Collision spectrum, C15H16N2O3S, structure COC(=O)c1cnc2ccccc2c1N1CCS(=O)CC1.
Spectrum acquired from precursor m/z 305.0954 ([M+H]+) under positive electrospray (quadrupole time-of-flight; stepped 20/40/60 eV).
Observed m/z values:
115.055 36
142.066 29 "C10H8N+"
170.061 55 "C11H8NO+"
197.073 50
202.087 78
229.098 21 "C13H13N2O2+"
273.070 10 "C14H13N2O2S+"
305.096 100 "C15H17N2O3S+"
Ion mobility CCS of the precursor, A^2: 167.2
